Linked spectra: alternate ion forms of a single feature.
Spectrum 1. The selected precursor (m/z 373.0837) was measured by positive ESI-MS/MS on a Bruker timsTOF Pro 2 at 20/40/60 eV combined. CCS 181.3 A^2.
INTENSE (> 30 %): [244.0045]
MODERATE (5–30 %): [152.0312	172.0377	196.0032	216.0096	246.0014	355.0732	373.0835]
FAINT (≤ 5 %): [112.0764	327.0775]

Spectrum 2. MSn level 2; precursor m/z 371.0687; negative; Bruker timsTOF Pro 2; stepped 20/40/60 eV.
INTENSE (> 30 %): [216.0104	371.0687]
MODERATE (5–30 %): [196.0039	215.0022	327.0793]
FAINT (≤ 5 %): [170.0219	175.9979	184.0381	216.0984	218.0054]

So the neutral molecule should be 372.0764 from 373.0837 as [M+H]+, 372.0760 from 371.0687 as [M-H]-.
1. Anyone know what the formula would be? C16H15F3N2O3S
2. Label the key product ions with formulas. from the [M+H]+ precursor, 355.0732 C16H14F3N2O2S+; 327.0775 C15H14F3N2OS+; 244.0045 C10H5F3NOS+
3. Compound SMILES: Cc1c(C(=O)N2CCCC(C(=O)O)C2)sc2nc(C(F)(F)F)ccc12
4. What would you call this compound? 1-[3-methyl-6-(trifluoromethyl)thieno[2,3-b]pyridine-2-carbonyl]piperidine-3-carboxylic acid
